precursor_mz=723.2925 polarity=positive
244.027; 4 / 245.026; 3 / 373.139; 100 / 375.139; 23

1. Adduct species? [2M+Na]+
2. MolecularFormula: C17H23ClN4O2
3. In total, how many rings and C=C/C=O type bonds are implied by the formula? 8
4. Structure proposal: Cn1c(CNC(=O)N2CCCC(C)(CO)C2)nc2cccc(Cl)c21
5. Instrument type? Bruker timsTOF Pro 2
6. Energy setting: 60 eV
7. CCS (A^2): 252.4
